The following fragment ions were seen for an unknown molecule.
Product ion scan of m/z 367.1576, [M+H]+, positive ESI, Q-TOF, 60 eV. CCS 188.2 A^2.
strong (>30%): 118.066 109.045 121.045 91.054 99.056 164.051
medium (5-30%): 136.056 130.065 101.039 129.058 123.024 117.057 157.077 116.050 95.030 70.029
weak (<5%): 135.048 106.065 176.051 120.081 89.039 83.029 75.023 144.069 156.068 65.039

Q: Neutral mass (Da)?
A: 366.1492
Q: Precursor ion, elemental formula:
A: C20H20FN4O2+
Q: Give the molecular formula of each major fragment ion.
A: 118.066 C8H8N+, 109.045 C7H6F+, 91.054 C7H7+
Q: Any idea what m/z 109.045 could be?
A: C7H6F+
Q: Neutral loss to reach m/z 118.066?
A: C12H12FN3O2
Q: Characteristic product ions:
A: 109.045 = fluorobenzyl, 91.054 = benzyl/tropylium
Q: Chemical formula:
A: C20H19FN4O2
Q: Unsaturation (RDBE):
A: 13
Q: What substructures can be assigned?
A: aniline nitrogen, urea, benzene ring, aryl fluoride
Q: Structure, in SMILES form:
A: O=C1NCCN1Cc1ccccc1NCc1ncc(-c2cccc(F)c2)o1
Q: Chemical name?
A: 1-{[2-({[5-(3-fluorophenyl)-1,3-oxazol-2-yl]methyl}amino)phenyl]methyl}imidazolidin-2-one
